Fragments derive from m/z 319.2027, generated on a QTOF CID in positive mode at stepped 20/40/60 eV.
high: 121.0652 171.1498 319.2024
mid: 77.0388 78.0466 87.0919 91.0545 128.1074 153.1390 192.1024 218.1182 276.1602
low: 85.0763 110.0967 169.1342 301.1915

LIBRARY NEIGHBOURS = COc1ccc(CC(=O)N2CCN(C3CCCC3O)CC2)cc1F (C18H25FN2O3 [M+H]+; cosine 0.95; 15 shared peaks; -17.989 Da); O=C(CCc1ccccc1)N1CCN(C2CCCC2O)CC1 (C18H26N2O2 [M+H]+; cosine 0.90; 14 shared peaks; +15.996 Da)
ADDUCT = [M+H]+
FORMULA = C18H26N2O3
FRAGMENTS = 276.1602 C16H22NO3+; 218.1182 C13H16NO2+; 171.1498 C9H19N2O+; 153.1390 C9H17N2+; 121.0652 C8H9O+; 91.0545 C7H7+; 87.0919 C4H11N2+; 77.0388 C6H5+
DIAGNOSTIC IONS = 121.0652 = methoxybenzyl; 91.0545 = benzyl/tropylium; 77.0388 = phenyl
SMILES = COc1ccc(CC(=O)N2CCN(C3CCCC3O)CC2)cc1
NAME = 1-[4-(2-hydroxycyclopentyl)piperazin-1-yl]-2-(4-methoxyphenyl)ethan-1-one
